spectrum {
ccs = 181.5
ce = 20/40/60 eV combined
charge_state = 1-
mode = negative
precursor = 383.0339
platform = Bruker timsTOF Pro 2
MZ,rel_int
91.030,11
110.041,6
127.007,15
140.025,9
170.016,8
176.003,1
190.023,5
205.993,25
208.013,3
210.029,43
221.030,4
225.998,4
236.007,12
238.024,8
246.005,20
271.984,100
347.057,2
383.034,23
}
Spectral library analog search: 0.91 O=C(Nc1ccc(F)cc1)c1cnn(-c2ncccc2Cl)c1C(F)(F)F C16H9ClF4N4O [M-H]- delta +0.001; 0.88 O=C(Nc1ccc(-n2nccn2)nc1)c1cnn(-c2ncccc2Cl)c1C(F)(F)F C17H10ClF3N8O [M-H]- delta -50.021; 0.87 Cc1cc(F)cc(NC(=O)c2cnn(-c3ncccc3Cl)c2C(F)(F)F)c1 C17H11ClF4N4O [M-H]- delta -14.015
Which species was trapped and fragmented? [M-H]-
Mass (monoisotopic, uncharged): 384.0401
Which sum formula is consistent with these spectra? C16H9ClF4N4O
Common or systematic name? 1-(3-chloropyridin-2-yl)-N-(3-fluorophenyl)-5-(trifluoromethyl)-1H-pyrazole-4-carboxamide
SMILES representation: O=C(Nc1cccc(F)c1)c1cnn(-c2ncccc2Cl)c1C(F)(F)F
